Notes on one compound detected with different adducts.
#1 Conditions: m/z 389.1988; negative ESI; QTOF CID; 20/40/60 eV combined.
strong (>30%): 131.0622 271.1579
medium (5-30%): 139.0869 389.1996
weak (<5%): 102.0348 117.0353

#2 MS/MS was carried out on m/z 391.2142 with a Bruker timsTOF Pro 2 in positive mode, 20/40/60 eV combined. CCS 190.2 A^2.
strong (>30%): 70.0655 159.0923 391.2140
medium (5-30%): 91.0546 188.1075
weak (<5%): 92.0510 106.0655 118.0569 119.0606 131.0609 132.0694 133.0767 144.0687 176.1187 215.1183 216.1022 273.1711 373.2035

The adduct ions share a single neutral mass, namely 390.2061 from 389.1988 as [M-H]-; 390.2069 from 391.2142 as [M+H]+.
{"formula": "C23H26N4O2", "fragments": "from the [M+H]+ precursor, 188.1075 C12H14NO+, 159.0923 C10H11N2+, 133.0767 C8H9N2+, 91.0546 C7H7+, 70.0655 C4H8N+", "smiles": "C(C)(NC(=O)C1CCCN1C(=O)Cc1ccccc1)c1nc2ccccc2n1C"}
